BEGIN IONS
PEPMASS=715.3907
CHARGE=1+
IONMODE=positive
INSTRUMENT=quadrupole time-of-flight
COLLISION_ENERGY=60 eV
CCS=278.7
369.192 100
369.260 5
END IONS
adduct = [2M+Na]+
formula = C18H26N4O3
